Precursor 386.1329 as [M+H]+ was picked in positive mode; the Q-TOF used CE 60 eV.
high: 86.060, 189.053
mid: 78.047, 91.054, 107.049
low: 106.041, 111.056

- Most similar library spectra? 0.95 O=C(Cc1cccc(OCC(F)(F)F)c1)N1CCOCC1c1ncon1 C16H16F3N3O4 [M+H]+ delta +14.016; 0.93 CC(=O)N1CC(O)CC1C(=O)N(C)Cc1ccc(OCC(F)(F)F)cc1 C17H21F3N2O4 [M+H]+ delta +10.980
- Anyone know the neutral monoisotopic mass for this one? 385.1249
- Provide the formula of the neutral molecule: C17H18F3N3O4
- Which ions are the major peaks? 189.053 C9H8F3O+; 107.049 C7H7O+; 91.054 C7H7+; 86.060 C4H8NO+
- Structure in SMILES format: Cc1nc(C2COCCN2C(=O)Cc2cccc(OCC(F)(F)F)c2)no1
